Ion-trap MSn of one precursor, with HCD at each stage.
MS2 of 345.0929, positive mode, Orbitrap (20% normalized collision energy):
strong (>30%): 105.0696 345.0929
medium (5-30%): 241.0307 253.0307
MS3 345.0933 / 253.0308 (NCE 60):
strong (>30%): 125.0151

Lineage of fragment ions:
C17H18ClN4S+, minus C7H8 gives C10H10ClN4S+
Question: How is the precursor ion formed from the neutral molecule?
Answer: [M+H]+
Question: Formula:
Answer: C17H17ClN4S
Question: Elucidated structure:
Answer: Cc1ccccc1CSc1nnc(Cc2ccc(Cl)cc2)n1N
